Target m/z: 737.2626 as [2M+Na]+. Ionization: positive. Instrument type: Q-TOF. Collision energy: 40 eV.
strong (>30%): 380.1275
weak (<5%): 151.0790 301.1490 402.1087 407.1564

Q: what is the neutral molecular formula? C20H20FNO4. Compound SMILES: O=C(COc1ccc(F)cc1)N1CCC(C(=O)O)(c2ccccc2)CC1.
